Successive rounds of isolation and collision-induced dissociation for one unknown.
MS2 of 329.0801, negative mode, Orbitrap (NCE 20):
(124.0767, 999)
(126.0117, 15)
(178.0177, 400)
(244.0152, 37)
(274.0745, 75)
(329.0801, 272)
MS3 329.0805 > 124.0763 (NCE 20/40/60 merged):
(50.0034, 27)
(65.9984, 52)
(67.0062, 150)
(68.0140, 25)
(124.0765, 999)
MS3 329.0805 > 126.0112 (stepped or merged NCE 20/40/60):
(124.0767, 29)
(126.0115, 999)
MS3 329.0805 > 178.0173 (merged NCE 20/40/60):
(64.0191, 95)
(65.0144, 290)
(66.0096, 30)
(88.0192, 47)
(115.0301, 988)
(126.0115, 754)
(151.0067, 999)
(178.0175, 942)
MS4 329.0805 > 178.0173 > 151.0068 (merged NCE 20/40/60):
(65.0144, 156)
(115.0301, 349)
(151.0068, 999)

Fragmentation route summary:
C16H14ClN4O2- -(C9H4ClN3O)-> C7H10NO-
C16H14ClN4O2- -(C10H9N3O2)-> C6H5ClN-
C16H14ClN4O2- -(C8H9NO2)-> C8H5ClN3- -(CHN)-> C7H4ClN2-
1. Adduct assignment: [M-H]-
2. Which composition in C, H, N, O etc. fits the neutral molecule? C16H15ClN4O2
3. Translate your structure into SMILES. CC(C)(C)c1cc(C(=O)C(C#N)=NNc2cccc(Cl)c2)no1
4. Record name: ESI-09
